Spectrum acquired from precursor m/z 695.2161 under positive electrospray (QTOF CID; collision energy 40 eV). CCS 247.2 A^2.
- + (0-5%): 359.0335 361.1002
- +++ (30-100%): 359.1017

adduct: [2M+Na]+
formula: C14H19F3N2O2S
